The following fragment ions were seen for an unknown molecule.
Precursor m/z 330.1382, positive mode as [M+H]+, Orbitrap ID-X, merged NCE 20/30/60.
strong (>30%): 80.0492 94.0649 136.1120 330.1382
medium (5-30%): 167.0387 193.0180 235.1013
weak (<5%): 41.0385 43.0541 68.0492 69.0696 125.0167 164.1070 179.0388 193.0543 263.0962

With [M+H]+ as the ion type, we get M = 330.1382 - 1.0073 = 329.1309.
Mass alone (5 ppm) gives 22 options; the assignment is C16H19N5OS, error -0.3 ppm, RDBE 10.
With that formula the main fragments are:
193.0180 C7H5N4OS+, loss of C9H15N
167.0387 C6H7N4S+, loss of C10H13NO
136.1120 C9H14N+, loss of C7H6N4OS
94.0649 C6H8N+, loss of C10H12N4OS
80.0492 C5H6N+, loss of C11H14N4OS
Which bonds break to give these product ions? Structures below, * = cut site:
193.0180 *C(=O)Nc1n[nH]c(-c2cccs2)n1
167.0387 *Nc1n[nH]c(-c2cccs2)n1
136.1120 *C(CC(C)C)n1cccc1
94.0649 *CC(*)n1cccc1
Formula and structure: C16H19N5OS; n1(C(CC(C)C)C(=O)Nc2n[nH]c(-c3cccs3)n2)cccc1
